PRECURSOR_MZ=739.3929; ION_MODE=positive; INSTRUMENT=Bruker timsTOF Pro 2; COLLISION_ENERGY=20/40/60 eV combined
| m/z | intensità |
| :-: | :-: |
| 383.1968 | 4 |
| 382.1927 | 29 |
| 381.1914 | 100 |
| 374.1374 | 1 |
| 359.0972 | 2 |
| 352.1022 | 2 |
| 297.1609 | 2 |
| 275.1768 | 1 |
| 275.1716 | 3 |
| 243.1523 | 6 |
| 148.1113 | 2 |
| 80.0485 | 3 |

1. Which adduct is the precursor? [2M+Na]+
2. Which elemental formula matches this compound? C19H26N4O3
3. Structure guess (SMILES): CCN(C(=O)CN1CC(OC)CC1c1nc(C)no1)c1ccccc1C
